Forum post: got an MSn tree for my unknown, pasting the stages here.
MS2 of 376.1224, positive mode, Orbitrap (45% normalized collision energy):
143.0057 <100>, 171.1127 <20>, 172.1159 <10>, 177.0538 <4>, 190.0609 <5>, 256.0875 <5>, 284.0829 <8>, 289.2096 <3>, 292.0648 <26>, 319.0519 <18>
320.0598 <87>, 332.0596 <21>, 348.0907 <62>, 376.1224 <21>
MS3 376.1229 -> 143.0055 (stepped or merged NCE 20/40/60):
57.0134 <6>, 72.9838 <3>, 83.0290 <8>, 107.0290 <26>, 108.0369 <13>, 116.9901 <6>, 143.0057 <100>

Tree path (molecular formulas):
C19H20ClFN3O2+ -(C12H15N3O2)-> C7H5ClF+
Adduct: [M+H]+
Formula: C19H19ClFN3O2
Smiles: c1c(OCC)c(OCC)cc2c(NCc3c(F)cccc3Cl)ncnc12
